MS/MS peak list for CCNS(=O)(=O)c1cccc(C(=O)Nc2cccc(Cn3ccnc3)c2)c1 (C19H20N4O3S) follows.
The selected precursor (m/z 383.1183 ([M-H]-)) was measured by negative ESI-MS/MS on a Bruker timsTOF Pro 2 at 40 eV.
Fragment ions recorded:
64.9704 7 HO2S-
108.0136 100 C2H6NO2S-
118.0303 27 C7H4NO-
142.0550 3
184.0454 16 C8H10NO2S-
198.0682 76 C11H8N3O-
275.1038 3
383.1186 17 C19H19N4O3S-
Ion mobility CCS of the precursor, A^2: 200.2
